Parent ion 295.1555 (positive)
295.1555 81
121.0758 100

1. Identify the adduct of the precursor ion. [M+H]+
2. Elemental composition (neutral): C17H18N4O
3. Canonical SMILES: O=C(Cn1ccc2ccccc21)NC1CCn2ccnc2C1
4. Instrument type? Orbitrap ID-X
5. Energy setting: NCE 20%
